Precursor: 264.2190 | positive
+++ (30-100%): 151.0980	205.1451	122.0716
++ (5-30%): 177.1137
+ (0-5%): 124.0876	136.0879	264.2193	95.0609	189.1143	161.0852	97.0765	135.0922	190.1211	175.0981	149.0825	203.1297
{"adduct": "[M+H]+", "formula": "C14H25N5", "rdbe": "5", "smiles": "C1CC(NC(C)C)CCN1c1ccnc(N(C)C)n1", "instrument": "Bruker timsTOF Pro 2", "collision_energy": "40 eV", "ccs": "168.5"}
